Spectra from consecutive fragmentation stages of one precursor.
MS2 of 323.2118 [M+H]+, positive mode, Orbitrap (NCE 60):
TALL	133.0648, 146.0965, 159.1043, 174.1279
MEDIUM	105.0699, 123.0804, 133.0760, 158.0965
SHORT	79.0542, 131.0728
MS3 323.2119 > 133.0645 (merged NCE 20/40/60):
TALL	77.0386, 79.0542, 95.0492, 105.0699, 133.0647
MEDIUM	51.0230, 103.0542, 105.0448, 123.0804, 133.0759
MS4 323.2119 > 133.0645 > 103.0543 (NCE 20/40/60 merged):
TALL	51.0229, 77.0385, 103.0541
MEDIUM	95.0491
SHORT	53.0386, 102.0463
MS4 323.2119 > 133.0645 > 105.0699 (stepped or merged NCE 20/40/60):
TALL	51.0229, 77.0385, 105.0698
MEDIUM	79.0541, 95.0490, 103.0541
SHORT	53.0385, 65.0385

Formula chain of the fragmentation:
C21H27N2O+ -(C12H18N2)-> C9H9O+ -(CH2O)-> C8H7+
C21H27N2O+ -(C12H18N2)-> C9H9O+ -(CO)-> C8H9+
Question: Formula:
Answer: C21H26N2O
Question: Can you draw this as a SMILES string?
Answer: Cc1ccc(C(=O)NCCc2ccc3c(c2)CCCN3C)cc1C
